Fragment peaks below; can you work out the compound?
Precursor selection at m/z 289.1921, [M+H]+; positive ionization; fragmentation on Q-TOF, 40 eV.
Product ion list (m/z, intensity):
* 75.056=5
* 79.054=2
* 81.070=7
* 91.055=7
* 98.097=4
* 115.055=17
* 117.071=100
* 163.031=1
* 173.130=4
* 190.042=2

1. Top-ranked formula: C17H24N2O2
2. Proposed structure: CN(C(=O)NC1CCC(O)CC1)C1CCc2ccccc21
